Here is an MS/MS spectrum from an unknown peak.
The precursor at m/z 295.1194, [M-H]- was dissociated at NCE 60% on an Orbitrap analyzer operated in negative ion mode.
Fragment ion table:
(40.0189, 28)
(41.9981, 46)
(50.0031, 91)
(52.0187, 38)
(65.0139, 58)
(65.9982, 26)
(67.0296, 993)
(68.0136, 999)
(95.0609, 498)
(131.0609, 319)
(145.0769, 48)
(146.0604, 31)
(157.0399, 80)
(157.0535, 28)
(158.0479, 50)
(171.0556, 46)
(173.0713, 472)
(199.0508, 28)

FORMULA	C16H16N4O2
NAME	1-ethyl-N-[2-methyl-5-(1,3-oxazol-2-yl)phenyl]-1H-pyrazole-4-carboxamide
SMILES	CCn1cc(C(=O)Nc2cc(-c3ncco3)ccc2C)cn1
